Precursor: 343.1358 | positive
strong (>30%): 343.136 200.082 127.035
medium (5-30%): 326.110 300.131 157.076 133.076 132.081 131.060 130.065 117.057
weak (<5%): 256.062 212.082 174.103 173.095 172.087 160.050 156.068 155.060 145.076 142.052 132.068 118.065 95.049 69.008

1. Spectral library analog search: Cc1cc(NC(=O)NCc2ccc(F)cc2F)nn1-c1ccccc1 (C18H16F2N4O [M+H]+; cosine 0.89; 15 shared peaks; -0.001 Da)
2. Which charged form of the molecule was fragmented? [M+H]+
3. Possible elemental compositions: C12H18N6O6 (-0.8 ppm), C15H29Cl2O2P (+0.9 ppm), C18H16F2N4O (-2.0 ppm), C11H21F2N4O4P (+4.9 ppm); 33 CHNOPSFCl formulas within 5 ppm
4. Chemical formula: C18H16F2N4O
5. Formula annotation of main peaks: 326.110 C18H14F2N3O+, 200.082 C11H10N3O+, 174.103 C10H12N3+, 173.095 C10H11N3+, 172.087 C10H10N3+, 157.076 C10H9N2+, 127.035 C7H5F2+
6. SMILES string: Cc1cc(NC(=O)NCc2ccc(F)c(F)c2)nn1-c1ccccc1
7. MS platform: Orbitrap ID-X
8. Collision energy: stepped or merged NCE 15/20/30/60
